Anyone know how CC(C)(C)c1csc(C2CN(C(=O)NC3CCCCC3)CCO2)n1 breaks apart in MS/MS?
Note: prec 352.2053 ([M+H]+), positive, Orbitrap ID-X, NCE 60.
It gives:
156.084:100[C8H14NS+] 72.044:32[C3H6NO+] 141.061:17[C7H11NS+] 227.122:8[C11H19N2OS+] 70.028:5[C3H4NO+] 55.054:5[C4H7+] 87.055:4[C3H7N2O+] 83.085:3[C6H11+] 44.049:3[C2H6N+] 184.079:3[C9H14NOS+] 100.021:3[C4H6NS+] 154.068:3[C8H12NS+]
